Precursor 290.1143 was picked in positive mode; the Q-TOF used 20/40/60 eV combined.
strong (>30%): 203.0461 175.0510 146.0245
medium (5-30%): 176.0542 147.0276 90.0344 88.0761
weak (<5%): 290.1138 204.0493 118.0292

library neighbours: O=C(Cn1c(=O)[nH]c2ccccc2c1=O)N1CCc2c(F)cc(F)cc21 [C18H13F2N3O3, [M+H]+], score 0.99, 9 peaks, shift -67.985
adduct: [M+H]+
formula: C14H15N3O4
neutral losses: C4H9NO (morpholine) to 203.0461
groups: amide; benzene ring; morpholine; pyrimidine
smiles: O=C(Cn1c(=O)[nH]c2ccccc2c1=O)N1CCOCC1
